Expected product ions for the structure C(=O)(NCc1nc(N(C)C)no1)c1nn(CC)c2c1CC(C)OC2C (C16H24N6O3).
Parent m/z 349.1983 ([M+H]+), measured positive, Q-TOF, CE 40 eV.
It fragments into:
207.113; 100 <C11H15N2O2+>
163.087; 56 <C9H11N2O+>
135.056; 19 <C7H7N2O+>
126.067; 4 <C5H8N3O+>
179.083; 3 <C9H11N2O2+>
